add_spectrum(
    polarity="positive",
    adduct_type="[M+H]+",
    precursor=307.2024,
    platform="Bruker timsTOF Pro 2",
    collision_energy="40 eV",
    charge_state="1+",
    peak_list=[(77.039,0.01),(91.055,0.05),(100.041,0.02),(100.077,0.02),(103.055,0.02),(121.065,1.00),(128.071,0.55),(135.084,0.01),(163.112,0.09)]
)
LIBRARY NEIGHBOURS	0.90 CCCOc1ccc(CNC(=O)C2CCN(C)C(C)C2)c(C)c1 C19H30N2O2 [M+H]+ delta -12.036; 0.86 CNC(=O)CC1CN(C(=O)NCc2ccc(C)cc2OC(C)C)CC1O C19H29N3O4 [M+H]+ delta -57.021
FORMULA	C17H26N2O3
PRECURSOR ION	C17H27N2O3+
DIAGNOSTIC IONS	91.055 = benzyl/tropylium
SMILES	CN(C(=O)NCc1ccc(OCCC)cc1C)C1CCOC1
NAME	3-methyl-1-[(2-methyl-4-propoxyphenyl)methyl]-3-(oxolan-3-yl)urea
